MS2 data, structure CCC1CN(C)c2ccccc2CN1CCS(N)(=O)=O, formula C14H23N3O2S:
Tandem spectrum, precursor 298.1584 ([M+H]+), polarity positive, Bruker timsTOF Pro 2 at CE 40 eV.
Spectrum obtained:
134.0968 [100] <C9H12N+>; 162.1281 [47] <C11H16N+>; 158.0969 [24] <C11H12N+>; 144.0813 [22] <C10H10N+>; 159.1041 [21] <C11H13N+>; 120.0812 [15] <C8H10N+>; 148.0432 [15] <C5H10NO2S+>; 145.0881 [12] <C10H11N+>; 118.0656 [11] <C8H8N+>; 174.1283 [11] <C12H16N+>; 132.0812 [11] <C9H10N+>; 121.0887 [10] <C8H11N+>; 146.0933 [8]; 119.0726 [8] <C8H9N+>; 176.1436 [8] <C12H18N+>; 97.0767 [7] <C5H9N2+>
Collision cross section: 164.3
